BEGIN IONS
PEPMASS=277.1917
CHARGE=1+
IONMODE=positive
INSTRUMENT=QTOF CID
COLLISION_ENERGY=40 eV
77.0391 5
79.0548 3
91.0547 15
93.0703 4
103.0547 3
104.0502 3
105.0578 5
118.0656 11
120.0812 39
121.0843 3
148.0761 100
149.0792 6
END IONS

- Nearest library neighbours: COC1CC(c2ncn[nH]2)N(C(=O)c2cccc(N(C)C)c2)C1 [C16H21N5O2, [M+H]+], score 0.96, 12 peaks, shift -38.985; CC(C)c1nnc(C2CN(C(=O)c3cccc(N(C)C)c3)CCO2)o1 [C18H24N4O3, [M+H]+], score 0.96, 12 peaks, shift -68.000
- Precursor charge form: [M+H]+
- Based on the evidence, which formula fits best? C16H24N2O2
- Which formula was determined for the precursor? C16H25N2O2+
- Determine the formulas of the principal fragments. 148.0761 C9H10NO+; 120.0812 C8H10N+; 91.0547 C7H7+
- Loss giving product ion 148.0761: C7H15NO
- Any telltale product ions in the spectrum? 77.0391 = phenyl
- Name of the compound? 2-(dimethylamino)-N-[(1s,3s)-3-(propan-2-yloxy)cyclobutyl]benzamide
- Compound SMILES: CC(C)OC1CC(NC(=O)c2ccccc2N(C)C)C1
